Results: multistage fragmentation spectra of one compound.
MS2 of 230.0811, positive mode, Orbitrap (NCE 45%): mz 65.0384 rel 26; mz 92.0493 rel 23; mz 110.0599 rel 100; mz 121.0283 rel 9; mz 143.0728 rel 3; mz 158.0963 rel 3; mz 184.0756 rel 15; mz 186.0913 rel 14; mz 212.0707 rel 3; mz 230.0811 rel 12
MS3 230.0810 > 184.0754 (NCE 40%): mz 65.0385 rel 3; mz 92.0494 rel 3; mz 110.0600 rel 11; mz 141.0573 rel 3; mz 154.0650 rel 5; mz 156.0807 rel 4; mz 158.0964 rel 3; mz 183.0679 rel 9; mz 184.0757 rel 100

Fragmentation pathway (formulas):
C13H12NO3+ -(CH2O2)-> C12H10NO+
PRECURSOR_TYPE: [M+H]+
Determine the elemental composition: C13H11NO3
Canonical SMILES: Cc1cccnc1Oc1ccc(C(=O)O)cc1
